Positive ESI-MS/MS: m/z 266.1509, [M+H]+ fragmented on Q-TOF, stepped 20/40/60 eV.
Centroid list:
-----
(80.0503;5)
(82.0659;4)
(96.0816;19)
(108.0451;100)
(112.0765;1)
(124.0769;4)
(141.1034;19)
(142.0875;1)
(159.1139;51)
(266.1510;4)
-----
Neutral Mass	265.1426
Precursor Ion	C13H20N3O3+
Formula	C13H19N3O3
Rdbe	6
Groups	amide, alcohol, piperidine
Smiles	Cc1[nH]ccc1C(=O)N1CCCC(O)(CC(N)=O)C1
